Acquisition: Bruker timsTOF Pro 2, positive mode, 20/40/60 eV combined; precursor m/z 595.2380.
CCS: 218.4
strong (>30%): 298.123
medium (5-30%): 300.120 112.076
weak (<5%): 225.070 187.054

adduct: [2M+H]+
neutral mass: 297.1147
formula: C13H19N3O3S
precursor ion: C26H39N6O6S2+
fragments: 112.076 C6H10NO+
groups: lactam; sulfone; pyridine
smiles: CN1CC(N(C)c2ccc(S(C)(=O)=O)cn2)CCC1=O
